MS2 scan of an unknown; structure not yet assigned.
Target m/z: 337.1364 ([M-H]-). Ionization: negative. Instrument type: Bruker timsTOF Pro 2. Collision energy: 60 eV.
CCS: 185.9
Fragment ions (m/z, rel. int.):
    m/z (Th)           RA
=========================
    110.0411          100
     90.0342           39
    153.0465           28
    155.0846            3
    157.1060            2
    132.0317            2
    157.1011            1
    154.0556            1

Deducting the [M-H]- adduct from the precursor gives 337.1364 + 1.0073 = 338.1437 Da.
Formula: C20H19FN2O2, +1.8 ppm, RDBE 12 (one of 52 candidates at 10 ppm).
So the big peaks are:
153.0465 C7H6FN2O-, loss of C13H12O
110.0411 C6H5FN-, loss of C14H13NO2
90.0342 C6H4N-, loss of C14H14FNO2
Candidate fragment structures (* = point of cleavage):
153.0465 *Nc1ccc(F)c(C(N)=O)c1
110.0411 *Nc1ccc(F)c(*)c1
Structure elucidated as NC(=O)c1cc(NC(=O)C2CC23CCCc2ccccc23)ccc1F; its formula is C20H19FN2O2.
